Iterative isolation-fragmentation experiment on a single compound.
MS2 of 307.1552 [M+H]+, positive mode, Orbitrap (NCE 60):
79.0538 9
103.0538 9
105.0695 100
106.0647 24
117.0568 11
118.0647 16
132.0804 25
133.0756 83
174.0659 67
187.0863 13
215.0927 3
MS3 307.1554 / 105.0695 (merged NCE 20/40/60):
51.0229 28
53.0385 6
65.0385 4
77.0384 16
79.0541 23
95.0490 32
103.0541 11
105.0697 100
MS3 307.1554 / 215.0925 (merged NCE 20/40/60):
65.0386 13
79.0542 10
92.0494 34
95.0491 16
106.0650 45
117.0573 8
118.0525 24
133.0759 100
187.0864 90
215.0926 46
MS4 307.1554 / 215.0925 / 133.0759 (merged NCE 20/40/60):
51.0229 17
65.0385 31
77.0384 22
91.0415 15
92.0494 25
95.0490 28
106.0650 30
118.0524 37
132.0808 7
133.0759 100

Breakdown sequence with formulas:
C18H19N4O+, minus C10H10N4O gives C8H9+
C18H19N4O+, minus C7H8 gives C11H11N4O+
Question: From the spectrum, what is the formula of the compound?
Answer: C18H18N4O
Question: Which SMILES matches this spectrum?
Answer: n1c(N(C)c2ccccc2)[nH]nc(Cc2ccc(C)cc2)c1=O
